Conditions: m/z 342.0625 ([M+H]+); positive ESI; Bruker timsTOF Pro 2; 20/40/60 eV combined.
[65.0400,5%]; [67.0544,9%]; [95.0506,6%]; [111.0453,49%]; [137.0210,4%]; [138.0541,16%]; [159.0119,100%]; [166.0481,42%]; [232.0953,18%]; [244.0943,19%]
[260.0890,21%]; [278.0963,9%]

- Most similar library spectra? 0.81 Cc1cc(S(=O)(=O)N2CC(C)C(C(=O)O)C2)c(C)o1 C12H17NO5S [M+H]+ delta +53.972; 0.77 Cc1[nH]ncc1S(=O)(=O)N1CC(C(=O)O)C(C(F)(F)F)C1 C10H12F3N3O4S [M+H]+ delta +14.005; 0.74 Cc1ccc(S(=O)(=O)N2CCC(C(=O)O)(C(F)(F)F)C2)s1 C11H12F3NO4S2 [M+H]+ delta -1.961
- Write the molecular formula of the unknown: C12H14F3NO5S
- Which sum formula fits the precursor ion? C12H15F3NO5S+
- Product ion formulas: 166.0481 C6H7F3NO+, 137.0210 C5H4F3O+, 67.0544 C5H7+
- Putative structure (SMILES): Cc1cc(S(=O)(=O)N2CC(C(=O)O)C(C(F)(F)F)C2)c(C)o1
